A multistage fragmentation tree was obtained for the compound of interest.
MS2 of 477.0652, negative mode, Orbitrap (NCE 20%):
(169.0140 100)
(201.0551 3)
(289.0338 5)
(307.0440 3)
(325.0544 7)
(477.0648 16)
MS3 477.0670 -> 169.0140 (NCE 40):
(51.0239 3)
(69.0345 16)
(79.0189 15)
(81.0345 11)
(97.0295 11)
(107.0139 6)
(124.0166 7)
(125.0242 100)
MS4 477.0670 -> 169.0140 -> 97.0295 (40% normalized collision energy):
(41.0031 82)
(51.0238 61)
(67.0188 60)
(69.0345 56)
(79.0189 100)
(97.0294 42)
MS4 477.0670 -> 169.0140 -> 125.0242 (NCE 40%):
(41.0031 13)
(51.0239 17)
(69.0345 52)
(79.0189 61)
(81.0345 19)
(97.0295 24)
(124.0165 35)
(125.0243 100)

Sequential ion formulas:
C21H17O13- -(C14H12O8)-> C7H5O5- -(C2O3)-> C5H5O2-
C21H17O13- -(C14H12O8)-> C7H5O5- -(CO2)-> C6H5O3-
Precursor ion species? [M-H]-. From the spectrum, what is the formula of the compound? C21H18O13. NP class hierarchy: Shikimates and Phenylpropanoids / Phenolic acids (C6-C1). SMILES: O=C(O)C1=CC(O)C(OC(=O)c2cc(O)c(O)c(O)c2)C(OC(=O)c2cc(O)c(O)c(O)c2)C1. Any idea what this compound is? 3,4-Di-o-galloylshikimicacid.
